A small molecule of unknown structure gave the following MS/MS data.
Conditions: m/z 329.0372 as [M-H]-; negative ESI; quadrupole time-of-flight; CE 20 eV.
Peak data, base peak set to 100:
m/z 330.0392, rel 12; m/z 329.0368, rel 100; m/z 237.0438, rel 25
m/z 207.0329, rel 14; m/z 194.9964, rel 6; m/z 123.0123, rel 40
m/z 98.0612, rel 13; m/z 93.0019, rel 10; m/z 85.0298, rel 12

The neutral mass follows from [M-H]- as 329.0372 + 1.0073 = 330.0445 Da.
Against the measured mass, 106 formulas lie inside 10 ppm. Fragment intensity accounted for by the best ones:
C8H12F2N4O6S -0.3 ppm, 91%
C11H9ClF2N6O2 +0.4 ppm, 91%
C6H14F4N4O3S2 +0.4 ppm, 91%
C12H7FN8OS -0.8 ppm, 91%
C13H15ClN2O4S +1.1 ppm, 91%
Fragment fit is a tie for C13H15ClN2O4S and C8H12F2N4O6S. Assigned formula C13H15ClN2O4S (+1.1 ppm, RDBE 7).
Explaining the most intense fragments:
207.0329 C10H8ClN2O-, loss of C3H6O3S
123.0123 C3H7O3S-, loss of C10H7ClN2O
93.0019 C2H5O2S-, loss of C11H9ClN2O2
Which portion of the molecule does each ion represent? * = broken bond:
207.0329 *C(C)c1nc(-c2ccc(Cl)cc2)no1
123.0123 *S(=O)(=O)CCCO
The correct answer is 3-{1-[3-(4-chlorophenyl)-1,2,4-oxadiazol-5-yl]ethanesulfonyl}propan-1-ol, C13H15ClN2O4S, SMILES CC(c1nc(-c2ccc(Cl)cc2)no1)S(=O)(=O)CCCO.
